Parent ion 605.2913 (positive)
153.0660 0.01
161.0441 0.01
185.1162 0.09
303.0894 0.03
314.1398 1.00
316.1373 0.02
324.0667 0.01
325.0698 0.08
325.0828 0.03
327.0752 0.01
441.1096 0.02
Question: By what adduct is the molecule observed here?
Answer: [2M+Na]+
Question: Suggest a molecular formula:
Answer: C14H18FN5O
Question: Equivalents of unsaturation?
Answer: 8
Question: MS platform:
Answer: Bruker timsTOF Pro 2
Question: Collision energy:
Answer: stepped 20/40/60 eV
Question: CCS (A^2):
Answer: 238.4
